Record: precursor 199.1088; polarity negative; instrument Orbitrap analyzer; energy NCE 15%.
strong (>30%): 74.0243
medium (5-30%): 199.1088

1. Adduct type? [M-H]-
2. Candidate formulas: C9H16N2O3 (-0.1 ppm)
3. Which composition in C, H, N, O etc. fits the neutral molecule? C9H16N2O3
4. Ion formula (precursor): C9H15N2O3-
5. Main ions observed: 74.0243 C2H4NO2-
6. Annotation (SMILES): O=C(O)CNC(=O)NC1CCCCC1
7. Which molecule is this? N-[(CYCLOHEXYLAMINO)CARBONYL]GLYCINE
